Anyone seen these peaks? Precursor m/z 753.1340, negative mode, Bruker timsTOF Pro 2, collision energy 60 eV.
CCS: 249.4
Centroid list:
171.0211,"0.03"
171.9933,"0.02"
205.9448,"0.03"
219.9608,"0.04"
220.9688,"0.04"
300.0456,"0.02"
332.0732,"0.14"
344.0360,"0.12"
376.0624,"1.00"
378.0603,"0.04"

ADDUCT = [2M-H]-
FORMULA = C15H20ClNO6S
PRECURSOR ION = C30H39Cl2N2O12S2-
SMILES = COc1cc(OC)c(S(=O)(=O)N2CCCC(CC(=O)O)C2)cc1Cl
